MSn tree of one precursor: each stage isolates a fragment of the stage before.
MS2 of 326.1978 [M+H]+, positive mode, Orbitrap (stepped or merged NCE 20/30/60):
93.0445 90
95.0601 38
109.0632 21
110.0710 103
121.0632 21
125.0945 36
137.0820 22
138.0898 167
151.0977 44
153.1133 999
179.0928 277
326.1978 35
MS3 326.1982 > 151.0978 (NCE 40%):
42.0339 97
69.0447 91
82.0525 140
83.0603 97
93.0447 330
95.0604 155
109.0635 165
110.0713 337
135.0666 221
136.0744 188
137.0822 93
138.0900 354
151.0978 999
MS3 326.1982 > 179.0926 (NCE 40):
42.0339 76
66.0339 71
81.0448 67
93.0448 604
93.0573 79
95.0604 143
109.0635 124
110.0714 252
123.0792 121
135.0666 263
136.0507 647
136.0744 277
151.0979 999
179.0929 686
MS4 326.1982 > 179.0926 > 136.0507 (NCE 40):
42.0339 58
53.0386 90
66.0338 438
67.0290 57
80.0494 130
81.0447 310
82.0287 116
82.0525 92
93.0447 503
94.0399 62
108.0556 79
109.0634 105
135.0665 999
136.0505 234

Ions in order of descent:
C18H24N5O+ -(C11H13NO)-> C7H11N4+
C18H24N5O+ -(C10H13N)-> C8H11N4O+ -(C2H5N)-> C6H6N3O+
Formula	C18H23N5O
Smiles	Cc1cc(NC(=O)NC2Cc3ccccc3C2C)c(N(C)C)nn1
